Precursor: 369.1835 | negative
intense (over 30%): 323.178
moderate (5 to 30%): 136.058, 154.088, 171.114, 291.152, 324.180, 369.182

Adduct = [M+HCOO]-
Formula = C17H25FN2O3
Smiles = COC(CNC(=O)NC1CCCCC1CO)c1ccc(F)cc1
Instrument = Bruker timsTOF Pro 2
Collision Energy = 20 eV
Ccs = 189.0
